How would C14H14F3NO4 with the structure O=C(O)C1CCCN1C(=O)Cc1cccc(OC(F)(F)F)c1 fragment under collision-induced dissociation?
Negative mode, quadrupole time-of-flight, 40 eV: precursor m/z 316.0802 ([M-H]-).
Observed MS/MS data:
strong (>30%): 114.056
medium (5-30%): 84.991 201.019
Collision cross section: 171.0
